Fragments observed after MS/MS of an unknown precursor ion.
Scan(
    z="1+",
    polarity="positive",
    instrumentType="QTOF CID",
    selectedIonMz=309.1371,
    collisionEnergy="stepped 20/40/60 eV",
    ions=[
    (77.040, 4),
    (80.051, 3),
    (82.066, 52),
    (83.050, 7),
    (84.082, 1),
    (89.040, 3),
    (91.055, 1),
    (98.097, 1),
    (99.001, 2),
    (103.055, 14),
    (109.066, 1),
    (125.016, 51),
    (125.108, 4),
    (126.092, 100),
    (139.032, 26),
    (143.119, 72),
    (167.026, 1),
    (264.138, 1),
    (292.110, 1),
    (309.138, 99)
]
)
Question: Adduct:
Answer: [M+H]+
Question: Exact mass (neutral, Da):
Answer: 308.1292
Question: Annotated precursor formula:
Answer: C16H22ClN2O2+
Question: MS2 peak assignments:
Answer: 143.119 C7H15N2O+; 139.032 C8H8Cl+; 126.092 C7H12NO+; 125.016 C7H6Cl+; 82.066 C5H8N+
Question: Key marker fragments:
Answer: 125.016 = chlorobenzyl, 77.040 = phenyl
Question: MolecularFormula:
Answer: C16H21ClN2O2
Question: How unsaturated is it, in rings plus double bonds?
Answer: 7
Question: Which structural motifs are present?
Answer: amide; benzene ring; piperidine; aryl chloride
Question: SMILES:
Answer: NC(=O)CC1CCN(C(=O)CCc2ccc(Cl)cc2)CC1
Question: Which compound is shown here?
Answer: 2-{1-[3-(4-chlorophenyl)propanoyl]piperidin-4-yl}acetamide
